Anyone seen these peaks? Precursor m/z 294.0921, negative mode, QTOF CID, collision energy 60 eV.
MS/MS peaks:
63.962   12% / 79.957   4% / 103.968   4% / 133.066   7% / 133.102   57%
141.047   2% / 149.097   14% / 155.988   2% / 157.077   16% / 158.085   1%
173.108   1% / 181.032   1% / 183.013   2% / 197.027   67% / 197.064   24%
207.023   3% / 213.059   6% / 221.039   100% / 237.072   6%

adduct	[M-H]-
candidate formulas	C13H17N3O3S (+1.1 ppm), C11H22NO4PS (-4.5 ppm), C10H15F2N3O5 (+4.7 ppm), C9H16F2N5O2P (-5.4 ppm), C9H19ClN5O2P (+9.8 ppm); 36 CHNOPSFCl formulas within 10 ppm
formula	C13H17N3O3S
fragments	197.064 C10H13O2S-, 133.102 C10H13-, 63.962 O2S-
smiles	Cc1nonc1NS(=O)(=O)c1ccc(C(C)(C)C)cc1
